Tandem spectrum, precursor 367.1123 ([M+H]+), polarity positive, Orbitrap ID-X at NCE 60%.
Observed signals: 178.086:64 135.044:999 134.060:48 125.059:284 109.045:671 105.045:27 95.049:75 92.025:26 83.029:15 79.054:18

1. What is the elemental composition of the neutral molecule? C17H19FN2O4S
2. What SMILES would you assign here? COc1cccc(C(=O)NCCS(=O)(=O)NCc2ccc(F)cc2)c1
